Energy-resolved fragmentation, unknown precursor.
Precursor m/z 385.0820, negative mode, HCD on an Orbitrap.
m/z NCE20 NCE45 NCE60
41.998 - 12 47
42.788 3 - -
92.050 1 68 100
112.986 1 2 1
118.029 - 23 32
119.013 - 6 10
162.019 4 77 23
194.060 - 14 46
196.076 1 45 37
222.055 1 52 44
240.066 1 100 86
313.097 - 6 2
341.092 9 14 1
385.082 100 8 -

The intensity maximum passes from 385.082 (C22H13N2O5-) at low energy to 92.050 (C6H6N-) at high energy.
Q: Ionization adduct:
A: [M-H]-
Q: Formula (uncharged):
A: C22H14N2O5
Q: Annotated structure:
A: N1(c2ccccc2)C(=O)c2ccc(C(=O)Nc3cccc(C(=O)O)c3)cc2C1=O
